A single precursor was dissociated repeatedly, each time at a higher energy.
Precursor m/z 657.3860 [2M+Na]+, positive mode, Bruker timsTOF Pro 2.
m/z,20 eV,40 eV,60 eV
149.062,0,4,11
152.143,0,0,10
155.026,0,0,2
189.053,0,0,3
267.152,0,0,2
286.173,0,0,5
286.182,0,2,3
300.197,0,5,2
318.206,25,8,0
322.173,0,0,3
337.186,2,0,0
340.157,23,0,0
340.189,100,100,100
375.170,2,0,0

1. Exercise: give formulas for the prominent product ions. 340.189 C19H27NNaO3+
2. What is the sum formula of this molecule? C19H27NO3
3. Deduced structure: COCc1ccccc1C(=O)N1CCCC1C1CCCCC1O
